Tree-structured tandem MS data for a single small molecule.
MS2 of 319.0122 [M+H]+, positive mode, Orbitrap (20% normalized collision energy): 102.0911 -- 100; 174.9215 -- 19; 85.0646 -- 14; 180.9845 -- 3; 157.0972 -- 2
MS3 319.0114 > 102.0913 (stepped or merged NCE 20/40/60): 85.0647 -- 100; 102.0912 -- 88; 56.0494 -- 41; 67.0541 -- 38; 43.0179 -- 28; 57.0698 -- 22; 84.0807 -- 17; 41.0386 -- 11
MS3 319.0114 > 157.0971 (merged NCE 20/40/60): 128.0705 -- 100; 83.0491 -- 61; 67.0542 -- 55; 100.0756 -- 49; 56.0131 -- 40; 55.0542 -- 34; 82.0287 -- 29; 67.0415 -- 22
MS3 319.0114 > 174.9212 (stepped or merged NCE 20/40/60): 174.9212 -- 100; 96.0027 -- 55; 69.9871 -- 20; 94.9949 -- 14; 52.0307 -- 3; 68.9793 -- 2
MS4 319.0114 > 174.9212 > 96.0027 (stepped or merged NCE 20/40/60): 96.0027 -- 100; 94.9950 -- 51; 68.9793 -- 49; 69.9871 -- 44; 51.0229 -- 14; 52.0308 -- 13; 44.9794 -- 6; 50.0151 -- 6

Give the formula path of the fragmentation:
C11H16BrN2O2S+ -(C6H4BrNOS)-> C5H12NO+
C11H16BrN2O2S+ -(C4H3BrS)-> C7H13N2O2+
C11H16BrN2O2S+ -(C6H12N2O2)-> C5H4BrS+ -(Br)-> C5H4S+
1. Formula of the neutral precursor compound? C11H15BrN2O2S
2. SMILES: C1(CNC(=O)NCc2ccc(Br)s2)CCCO1
